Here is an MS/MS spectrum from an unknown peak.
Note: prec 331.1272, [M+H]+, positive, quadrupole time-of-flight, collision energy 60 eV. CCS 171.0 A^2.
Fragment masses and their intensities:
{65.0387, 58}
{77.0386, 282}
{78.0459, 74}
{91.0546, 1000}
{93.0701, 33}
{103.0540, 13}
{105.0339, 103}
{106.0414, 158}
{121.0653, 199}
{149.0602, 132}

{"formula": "C15H17F3N2O3", "groups": "amide, methoxy, benzene ring, pyrrolidine, trifluoromethyl", "smiles": "C1C(C(F)(F)F)C(C(N)=O)CN1C(=O)c1ccc(C)c(OC)c1"}
